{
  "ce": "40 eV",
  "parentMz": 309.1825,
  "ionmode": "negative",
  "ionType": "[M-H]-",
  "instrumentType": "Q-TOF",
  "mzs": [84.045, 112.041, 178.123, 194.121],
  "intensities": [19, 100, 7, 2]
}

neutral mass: 310.1893
formula: C16H26N2O4
rdbe: 5
groups: carboxylic acid, amide, lactam
smiles: CC1CCC(N2CC(C(=O)N(C)CCC(=O)O)CC2=O)CC1
